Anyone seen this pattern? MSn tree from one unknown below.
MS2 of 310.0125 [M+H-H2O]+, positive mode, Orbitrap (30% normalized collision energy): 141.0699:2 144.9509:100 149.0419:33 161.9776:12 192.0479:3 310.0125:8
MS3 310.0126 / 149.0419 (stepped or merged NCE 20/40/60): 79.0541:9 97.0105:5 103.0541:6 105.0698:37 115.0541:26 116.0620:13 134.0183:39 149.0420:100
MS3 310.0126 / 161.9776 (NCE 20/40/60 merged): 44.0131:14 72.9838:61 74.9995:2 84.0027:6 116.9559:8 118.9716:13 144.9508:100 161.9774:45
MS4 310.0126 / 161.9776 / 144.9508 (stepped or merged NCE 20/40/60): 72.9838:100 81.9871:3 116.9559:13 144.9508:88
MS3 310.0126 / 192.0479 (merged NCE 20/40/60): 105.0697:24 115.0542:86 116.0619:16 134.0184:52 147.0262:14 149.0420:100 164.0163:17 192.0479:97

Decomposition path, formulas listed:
C14H13ClNOS2+, minus C5H4ClNOS gives C9H9S+
C14H13ClNOS2+, minus C9H8S gives C5H5ClNOS+, minus H3N gives C5H2ClOS+
C14H13ClNOS2+, minus C4H3ClS gives C10H10NOS+
Which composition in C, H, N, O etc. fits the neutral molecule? C14H14ClNO2S2. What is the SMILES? O=C(NCC1(O)CCCc2sccc21)c1ccc(Cl)s1.
